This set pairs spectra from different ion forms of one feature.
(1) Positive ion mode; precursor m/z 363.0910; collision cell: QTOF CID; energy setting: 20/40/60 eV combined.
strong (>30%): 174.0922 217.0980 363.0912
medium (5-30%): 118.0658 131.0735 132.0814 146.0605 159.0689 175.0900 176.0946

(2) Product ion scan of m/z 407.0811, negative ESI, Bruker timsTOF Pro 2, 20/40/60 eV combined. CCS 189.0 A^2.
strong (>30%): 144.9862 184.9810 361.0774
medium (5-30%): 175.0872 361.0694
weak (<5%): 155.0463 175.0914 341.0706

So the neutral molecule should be 362.0837 from 363.0910 as [M+H]+; 362.0829 from 407.0811 as [M+HCOO]-.
Formula: C18H16ClFN2O3
Formula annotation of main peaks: from the [M+HCOO]- precursor, 361.0774 C18H15ClFN2O3-, 184.9810 C8H3ClFO2-, 175.0872 C10H11N2O-, 144.9862 C6H3ClFO-
Molecular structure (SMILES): c1(F)ccc(OCC(=O)N2CCCc3c(C(N)=O)cccc32)c(Cl)c1
